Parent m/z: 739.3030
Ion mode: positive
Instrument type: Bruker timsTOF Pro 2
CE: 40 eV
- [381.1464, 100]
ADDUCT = [2M+Na]+
FORMULA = C19H23ClN4O
